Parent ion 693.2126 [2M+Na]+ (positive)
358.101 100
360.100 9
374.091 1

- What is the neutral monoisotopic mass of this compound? 335.1104
- Elemental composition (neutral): C16H18FN3O2S
- Instrument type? Bruker timsTOF Pro 2
- CE: 20 eV
- CCS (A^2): 242.5
